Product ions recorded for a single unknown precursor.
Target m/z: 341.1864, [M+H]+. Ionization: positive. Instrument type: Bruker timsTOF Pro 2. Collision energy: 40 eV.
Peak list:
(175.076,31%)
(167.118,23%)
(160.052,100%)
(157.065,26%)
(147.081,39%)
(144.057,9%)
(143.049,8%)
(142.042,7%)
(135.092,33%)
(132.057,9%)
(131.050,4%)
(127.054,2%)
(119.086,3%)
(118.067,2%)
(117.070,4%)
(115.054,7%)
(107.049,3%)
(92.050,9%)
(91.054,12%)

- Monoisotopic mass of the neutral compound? 340.1787
- From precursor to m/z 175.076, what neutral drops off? C9H14N2O
- Anything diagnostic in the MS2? 91.054 = benzyl/tropylium
- Formula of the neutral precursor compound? C20H24N2O3
- What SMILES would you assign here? COCCN(Cc1ccccn1)C(=O)C1CC1c1ccc(OC)cc1
